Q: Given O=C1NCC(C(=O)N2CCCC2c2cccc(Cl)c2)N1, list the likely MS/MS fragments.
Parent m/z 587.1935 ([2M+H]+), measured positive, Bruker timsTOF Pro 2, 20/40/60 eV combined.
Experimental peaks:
# big peaks
294.1001; 265.0746
# mid-size peaks
165.0463; 182.0727; 85.0403
# small peaks
129.0698; 587.1967; 194.0745; 194.0708
Collision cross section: 225.3
